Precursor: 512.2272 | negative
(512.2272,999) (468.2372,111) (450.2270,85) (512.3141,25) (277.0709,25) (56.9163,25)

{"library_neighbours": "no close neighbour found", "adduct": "[M-H]-", "candidate_formulas": "C28H35NO8 (-3.5 ppm), C24H40ClN5OS2 (-3.5 ppm), C23H32N9O3P (-4.1 ppm); 120 CHNOPSFCl formulas within 5 ppm", "formula": "C28H35NO8", "fragments": "468.2372 C27H34NO6-, 450.2270 C27H32NO5-", "class": "Carboxylic acids and derivatives / Amino acids, peptides, and analogues", "smiles": "OC1(C)CCC2C3c4c(cc5c(c4OC31)CN(C(CCC(=O)O)C(=O)O)C5=O)OC2(C)CCC=C(C)C", "instrument": "Orbitrap ID-X", "collision_energy": "NCE 20"}
